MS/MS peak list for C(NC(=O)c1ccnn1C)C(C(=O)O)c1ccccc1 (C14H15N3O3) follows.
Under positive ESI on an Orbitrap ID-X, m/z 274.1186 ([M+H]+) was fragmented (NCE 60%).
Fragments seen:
| Product m/z | INTENSITY |
| :-: | :-: |
| 109.0393 | 999 |
| 83.0601 | 267 |
| 138.0659 | 245 |
| 56.0129 | 196 |
| 103.0539 | 189 |
| 95.0601 | 186 |
| 82.0522 | 178 |
| 81.0444 | 91 |
| 56.0493 | 80 |
| 54.0336 | 74 |
| 42.0337 | 70 |
| 128.0492 | 70 |
| 146.0597 | 62 |
| 79.0539 | 61 |
| 127.0499 | 46 |
| 55.0415 | 27 |
